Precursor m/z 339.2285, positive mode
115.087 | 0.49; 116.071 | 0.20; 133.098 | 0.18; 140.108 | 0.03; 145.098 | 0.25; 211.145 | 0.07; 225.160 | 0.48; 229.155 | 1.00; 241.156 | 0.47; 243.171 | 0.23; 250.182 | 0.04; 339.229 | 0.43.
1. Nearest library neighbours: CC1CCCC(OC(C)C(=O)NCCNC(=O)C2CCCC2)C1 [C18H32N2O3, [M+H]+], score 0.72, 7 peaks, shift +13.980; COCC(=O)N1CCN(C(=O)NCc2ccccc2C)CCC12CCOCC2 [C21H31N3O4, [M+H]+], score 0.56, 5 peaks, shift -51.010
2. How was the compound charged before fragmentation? [M+H]+
3. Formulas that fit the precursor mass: C18H30N2O4 (+2.0 ppm), C16H35O5P (-2.9 ppm), C13H31ClN6O2 (+4.5 ppm), C18H33ClF2O (+7.2 ppm); 24 CHNOPSFCl formulas within 10 ppm
4. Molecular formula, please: C18H30N2O4
5. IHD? 5
6. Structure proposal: COCC(=O)N1CCN(C(=O)C2CC(C)C2)CCC12CCOCC2
7. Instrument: Bruker timsTOF Pro 2
8. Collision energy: 20 eV
9. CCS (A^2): 177.1
